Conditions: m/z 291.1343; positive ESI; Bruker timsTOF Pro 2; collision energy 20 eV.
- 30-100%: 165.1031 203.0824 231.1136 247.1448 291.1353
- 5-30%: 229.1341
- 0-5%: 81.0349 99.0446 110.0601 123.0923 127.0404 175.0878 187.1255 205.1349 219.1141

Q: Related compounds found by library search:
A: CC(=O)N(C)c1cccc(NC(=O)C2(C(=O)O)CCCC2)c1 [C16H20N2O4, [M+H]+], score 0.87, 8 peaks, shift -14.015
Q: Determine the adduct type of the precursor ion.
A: [M+H]+
Q: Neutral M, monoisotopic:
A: 290.1267
Q: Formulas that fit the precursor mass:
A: C15H24ClFS (-0.4 ppm), C15H18N2O4 (+1.3 ppm), C13H23O5P (-4.4 ppm), C16H19FN2S (+5.9 ppm); 28 CHNOPSFCl formulas within 10 ppm
Q: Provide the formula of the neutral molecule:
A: C15H18N2O4
Q: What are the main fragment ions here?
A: 247.1448 C14H19N2O2+; 231.1136 C13H15N2O2+; 229.1341 C14H17N2O+; 203.0824 C11H11N2O2+; 165.1031 C9H13N2O+
Q: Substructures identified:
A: carboxylic acid; amide; benzene ring
Q: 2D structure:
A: CC(=O)N(C)c1cccc(NC(=O)C2(C(=O)O)CCC2)c1
